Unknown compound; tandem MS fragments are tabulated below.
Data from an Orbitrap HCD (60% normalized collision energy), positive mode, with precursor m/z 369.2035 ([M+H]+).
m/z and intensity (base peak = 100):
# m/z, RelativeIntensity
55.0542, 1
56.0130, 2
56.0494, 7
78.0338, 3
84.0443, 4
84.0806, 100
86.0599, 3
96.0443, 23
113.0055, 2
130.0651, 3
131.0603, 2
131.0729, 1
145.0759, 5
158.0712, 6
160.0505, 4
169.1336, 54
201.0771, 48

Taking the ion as [M+H]+, the neutral mass is 369.2035 - 1.0073 = 368.1962 Da.
A 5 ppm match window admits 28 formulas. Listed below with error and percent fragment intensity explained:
C19H24N6O2 +0.4 ppm, 99%
C15H29FN2O7 +0.9 ppm, 82%
C16H33FN2O2S2 -1.4 ppm, 82%
C19H32N2OS2 +1.7 ppm, 96%
C16H25FN6O3 -2.7 ppm, 81%
Unlike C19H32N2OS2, C19H24N6O2 can explain m/z 158.0712, namely as C9H8N3+.
Given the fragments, C19H24N6O2 is the most plausible formula (+0.4 ppm; RDBE 11).
Here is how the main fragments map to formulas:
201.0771 C10H9N4O+, loss of C9H16N2O
169.1336 C9H17N2O+, loss of C10H8N4O
160.0505 C8H6N3O+, loss of C11H19N3O
158.0712 C9H8N3+, loss of C10H17N3O2
96.0443 C5H6NO+, loss of C14H19N5O
84.0806 C5H10N+, loss of C14H15N5O2; tetrahydropyridinium (piperidine type)
56.0494 C3H6N+, loss of C16H19N5O2
Fragments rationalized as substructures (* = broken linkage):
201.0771 *C(=O)Nc1cc(C)nn1-c1ccccn1
169.1336 *N1CCCC(N2CCCC2=O)C1
158.0712 *c1cc(C)nn1-c1ccccn1
96.0443 *C(*)N1CCCC1=O
The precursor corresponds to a C19H24N6O2 species with structure C1C(N2CCCC2=O)CCCN1C(=O)Nc1cc(C)nn1-c1ccccn1.
